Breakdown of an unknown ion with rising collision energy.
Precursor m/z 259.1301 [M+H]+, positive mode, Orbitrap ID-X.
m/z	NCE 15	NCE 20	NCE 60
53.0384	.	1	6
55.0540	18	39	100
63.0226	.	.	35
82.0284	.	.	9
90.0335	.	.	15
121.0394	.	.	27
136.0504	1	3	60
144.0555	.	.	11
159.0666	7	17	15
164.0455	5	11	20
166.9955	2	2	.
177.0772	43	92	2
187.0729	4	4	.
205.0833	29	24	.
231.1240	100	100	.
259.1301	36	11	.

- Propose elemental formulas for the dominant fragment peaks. 205.0833 C8H9N6O+; 90.0335 C6H4N+; 63.0226 C5H3+; 55.0540 C4H7+
- Formula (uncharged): C12H14N6O
- Report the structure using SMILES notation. CN(C(=O)c1ccc(-c2nn[nH]n2)cn1)C1CCC1
